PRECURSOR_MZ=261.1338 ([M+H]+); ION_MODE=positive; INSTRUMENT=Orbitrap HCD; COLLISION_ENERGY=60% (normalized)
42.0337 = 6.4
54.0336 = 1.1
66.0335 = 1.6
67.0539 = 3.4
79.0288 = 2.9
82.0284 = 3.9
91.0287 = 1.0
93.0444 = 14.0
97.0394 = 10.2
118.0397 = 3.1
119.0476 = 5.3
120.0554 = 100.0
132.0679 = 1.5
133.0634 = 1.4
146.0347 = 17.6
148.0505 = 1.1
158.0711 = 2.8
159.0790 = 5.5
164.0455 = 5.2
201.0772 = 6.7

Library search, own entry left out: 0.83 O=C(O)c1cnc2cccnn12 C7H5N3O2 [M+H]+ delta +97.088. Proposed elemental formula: C13H16N4O2. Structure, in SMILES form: COC1(CNC(=O)c2cnc3cccnn23)CCC1.
